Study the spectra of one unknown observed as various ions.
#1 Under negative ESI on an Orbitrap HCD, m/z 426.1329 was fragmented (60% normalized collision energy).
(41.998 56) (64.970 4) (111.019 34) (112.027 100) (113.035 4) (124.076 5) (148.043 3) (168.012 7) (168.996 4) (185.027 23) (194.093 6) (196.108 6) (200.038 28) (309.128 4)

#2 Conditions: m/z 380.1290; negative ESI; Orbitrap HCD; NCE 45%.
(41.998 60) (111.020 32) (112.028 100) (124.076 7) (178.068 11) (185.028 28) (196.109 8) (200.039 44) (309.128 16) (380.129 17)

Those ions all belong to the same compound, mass 381.1347 from 426.1329 as [M+HCOO]-, 381.1363 from 380.1290 as [M-H]-.
FORMULA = C17H23N3O5S
FRAGMENTS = from the [M+HCOO]- precursor, 200.038 C8H10NO3S-; 185.027 C8H9O3S-; 112.027 C4H4N2O2-; 111.019 C4H3N2O2-; 41.998 CNO-
SMILES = O(C)Cc1ccccc1S(=O)(=O)N1CCC(C2(C)NC(=O)NC2=O)CC1
